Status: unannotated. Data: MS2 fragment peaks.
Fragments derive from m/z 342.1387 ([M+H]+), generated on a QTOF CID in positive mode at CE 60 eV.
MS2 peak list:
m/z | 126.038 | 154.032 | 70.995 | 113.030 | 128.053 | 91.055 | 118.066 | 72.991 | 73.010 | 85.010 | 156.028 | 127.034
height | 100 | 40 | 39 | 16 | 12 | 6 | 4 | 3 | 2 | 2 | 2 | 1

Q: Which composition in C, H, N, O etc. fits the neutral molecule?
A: C17H19N5OS
Q: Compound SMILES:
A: CCc1nc(C)c(C(=O)NCc2ccc(Cn3cncn3)cc2)s1
